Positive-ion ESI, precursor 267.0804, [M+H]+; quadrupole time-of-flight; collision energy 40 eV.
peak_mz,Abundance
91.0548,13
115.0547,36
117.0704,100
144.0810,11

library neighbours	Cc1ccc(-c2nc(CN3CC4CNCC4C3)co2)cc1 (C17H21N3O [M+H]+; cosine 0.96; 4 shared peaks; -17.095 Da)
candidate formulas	C10H8F2N6O (+1.3 ppm), C12H14N2O3S (+2.3 ppm), C9H12F6O2 (-3.9 ppm), C9H13ClF2N4O (-5.5 ppm), C10H11FN6S (-7.0 ppm); 32 CHNOPSFCl formulas within 10 ppm
formula	C12H14N2O3S
fragments	144.0810 C10H10N+, 91.0548 C7H7+
smiles	Cc1ccc(-c2nc(CNS(C)(=O)=O)co2)cc1
